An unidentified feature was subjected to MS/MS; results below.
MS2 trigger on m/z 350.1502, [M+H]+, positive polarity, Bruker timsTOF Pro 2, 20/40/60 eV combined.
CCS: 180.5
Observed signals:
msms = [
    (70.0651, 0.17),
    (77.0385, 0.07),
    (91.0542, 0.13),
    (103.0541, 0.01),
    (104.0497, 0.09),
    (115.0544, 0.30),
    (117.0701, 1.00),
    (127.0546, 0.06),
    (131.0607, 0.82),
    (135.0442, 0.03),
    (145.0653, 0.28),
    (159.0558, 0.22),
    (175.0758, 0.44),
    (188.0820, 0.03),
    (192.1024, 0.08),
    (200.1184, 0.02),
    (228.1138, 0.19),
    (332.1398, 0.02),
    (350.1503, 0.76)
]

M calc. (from [M+H]+): 350.1502 - 1.0073 = 349.1429 Da
Filtering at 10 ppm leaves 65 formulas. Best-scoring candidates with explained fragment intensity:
C20H19N3O3 +0.8 ppm, 100%
C17H20FN3O4 -2.5 ppm, 100%
C14H20N7O2P +3.8 ppm, 100%
Coverage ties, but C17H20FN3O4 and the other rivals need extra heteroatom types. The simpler C20H19N3O3 is right (+0.8 ppm; RDBE 13).
Interpreting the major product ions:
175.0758 C11H11O2+, loss of C9H9N3O
145.0653 C10H9O+, loss of C10H11N3O2
131.0607 C8H7N2+, loss of C12H13NO3
117.0701 C9H9+, loss of C11H11N3O3
115.0544 C9H7+, loss of C11H13N3O3
Here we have 1-[2-(1,3-dioxaindan-5-yl)pyrrolidin-1-yl]-2-(1H-indazol-3-yl)ethan-1-one, C20H19N3O3, whose SMILES is c1ccc2c(CC(=O)N3CCCC3c3ccc4c(c3)OCO4)n[nH]c2c1.
